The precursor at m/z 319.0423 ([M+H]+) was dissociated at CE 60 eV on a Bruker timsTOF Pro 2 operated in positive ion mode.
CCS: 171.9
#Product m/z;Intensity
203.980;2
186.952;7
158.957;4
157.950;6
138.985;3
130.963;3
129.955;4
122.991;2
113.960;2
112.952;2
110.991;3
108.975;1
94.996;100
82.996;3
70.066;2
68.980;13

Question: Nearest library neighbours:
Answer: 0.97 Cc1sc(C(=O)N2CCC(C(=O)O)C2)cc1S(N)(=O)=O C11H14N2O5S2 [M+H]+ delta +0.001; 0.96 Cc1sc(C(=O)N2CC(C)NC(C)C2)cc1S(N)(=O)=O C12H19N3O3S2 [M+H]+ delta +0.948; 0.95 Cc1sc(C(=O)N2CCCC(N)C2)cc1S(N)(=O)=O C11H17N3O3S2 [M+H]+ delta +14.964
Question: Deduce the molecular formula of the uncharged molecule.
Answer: C11H14N2O5S2
Question: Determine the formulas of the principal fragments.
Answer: 186.952 C6H3O3S2+; 158.957 C5H3O2S2+; 157.950 C5H2O2S2+; 129.955 C4H2OS2+; 94.996 C5H3S+
Question: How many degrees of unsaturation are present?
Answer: 6
Question: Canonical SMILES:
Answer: Cc1sc(C(=O)N2CCCC2C(=O)O)cc1S(N)(=O)=O
